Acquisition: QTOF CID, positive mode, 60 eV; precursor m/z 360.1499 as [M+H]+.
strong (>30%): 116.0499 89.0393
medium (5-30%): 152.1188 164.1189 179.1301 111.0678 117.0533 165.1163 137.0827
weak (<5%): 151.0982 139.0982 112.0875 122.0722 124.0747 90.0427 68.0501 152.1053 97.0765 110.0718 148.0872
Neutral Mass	359.1416
Precursor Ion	C17H22N5O2S+
Fragments	152.1188 C8H14N3+, 116.0499 C8H6N+, 89.0393 C7H5+
Formula	C17H21N5O2S
Rdbe	10
Groups	nitrile, sulfonamide, benzene ring
Smiles	CC(C)c1nc2n(n1)CCCC2NS(=O)(=O)Cc1cccc(C#N)c1
Name	1-(3-cyanophenyl)-N-[2-(propan-2-yl)-5H,6H,7H,8H-[1,2,4]triazolo[1,5-a]pyridin-8-yl]methanesulfonamide
